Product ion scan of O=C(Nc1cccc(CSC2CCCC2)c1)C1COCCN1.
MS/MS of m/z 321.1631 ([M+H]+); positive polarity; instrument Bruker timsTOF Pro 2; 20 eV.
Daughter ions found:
#1 321.1643,18
#2 253.1008,3
#3 219.1137,23
#4 191.1185,10
#5 86.0607,100
#6 84.0452,3
CCS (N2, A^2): 179.4
